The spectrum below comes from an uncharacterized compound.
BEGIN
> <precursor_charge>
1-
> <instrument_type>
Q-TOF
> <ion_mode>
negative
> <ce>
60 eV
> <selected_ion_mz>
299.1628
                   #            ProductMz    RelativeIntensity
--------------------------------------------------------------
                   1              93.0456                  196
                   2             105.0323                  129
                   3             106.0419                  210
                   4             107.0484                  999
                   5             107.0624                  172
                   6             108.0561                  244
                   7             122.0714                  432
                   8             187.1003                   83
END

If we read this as [M-H]-, the neutral should be 299.1628 + 1.0073 = 300.1701 Da.
Formula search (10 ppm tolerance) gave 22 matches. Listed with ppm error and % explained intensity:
C15H20N6O +0.7 ppm, 100%
C12H21FN6O2 -3.1 ppm, 100%
C13H25N4O2P -4.8 ppm, 100%
Rather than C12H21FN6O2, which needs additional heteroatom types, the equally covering C15H20N6O is selected (+0.7 ppm, RDBE 9).
Consistent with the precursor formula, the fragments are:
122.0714 C6H8N3-, loss of C9H11N3O
108.0561 C5H6N3-, loss of C10H13N3O
107.0624 C6H7N2-, loss of C9H12N4O
106.0419 C5H4N3-, loss of C10H15N3O
93.0456 C5H5N2-, loss of C10H14N4O
Substructure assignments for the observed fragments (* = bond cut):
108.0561 *C(c1ncc[nH]1)N(*)C
107.0624 *c1cc(C)nc(C)n1
106.0419 *C(c1ncc[nH]1)N(*)C
The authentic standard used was 4-[3-(1H-imidazol-2-yl)-4-methylpiperazine-1-carbonyl]-2,6-dimethylpyrimidine, C15H20N6O, SMILES Cc1cc(C(=O)N2CCN(C)C(c3ncc[nH]3)C2)nc(C)n1.
Mirror-image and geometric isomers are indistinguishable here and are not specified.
